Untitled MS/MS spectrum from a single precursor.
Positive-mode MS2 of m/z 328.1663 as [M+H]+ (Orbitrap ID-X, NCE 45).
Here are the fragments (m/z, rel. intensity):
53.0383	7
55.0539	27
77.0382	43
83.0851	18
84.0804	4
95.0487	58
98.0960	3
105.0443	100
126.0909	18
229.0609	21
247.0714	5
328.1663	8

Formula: C18H21N3O3
Smiles: COc1cc(=O)n(-c2ccccc2)nc1C(=O)N1CCC(C)CC1
